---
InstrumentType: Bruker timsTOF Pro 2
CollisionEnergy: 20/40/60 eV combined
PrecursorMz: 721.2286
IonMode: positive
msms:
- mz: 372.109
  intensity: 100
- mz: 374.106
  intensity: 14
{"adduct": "[2M+Na]+", "formula": "C17H20ClN3O3"}
